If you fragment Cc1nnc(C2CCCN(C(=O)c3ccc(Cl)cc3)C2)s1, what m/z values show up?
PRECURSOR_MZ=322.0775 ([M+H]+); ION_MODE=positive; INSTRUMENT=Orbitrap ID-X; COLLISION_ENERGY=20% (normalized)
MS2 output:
138.9946 = 227 = C7H4ClO+ | 167.0638 = 455 = C8H11N2S+ | 222.0682 = 125 = C12H13ClNO+ | 239.0043 = 25 | 322.0776 = 999 = C15H17ClN3OS+
